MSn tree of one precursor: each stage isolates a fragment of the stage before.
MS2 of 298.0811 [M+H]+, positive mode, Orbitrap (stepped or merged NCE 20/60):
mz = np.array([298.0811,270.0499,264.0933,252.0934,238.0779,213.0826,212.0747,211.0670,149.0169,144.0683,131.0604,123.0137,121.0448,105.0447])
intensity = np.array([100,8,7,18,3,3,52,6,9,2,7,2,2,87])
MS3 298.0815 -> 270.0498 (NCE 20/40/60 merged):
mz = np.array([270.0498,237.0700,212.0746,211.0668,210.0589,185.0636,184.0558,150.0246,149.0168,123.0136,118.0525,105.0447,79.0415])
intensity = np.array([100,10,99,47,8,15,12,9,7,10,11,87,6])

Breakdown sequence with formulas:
C16H13FN3S+ -(C2H4)-> C14H9FN3S+
Formula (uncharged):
C16H12FN3S
Structure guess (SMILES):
c1cnccc1-c1c(-c2ccc(F)cc2)nc2n1CCS2
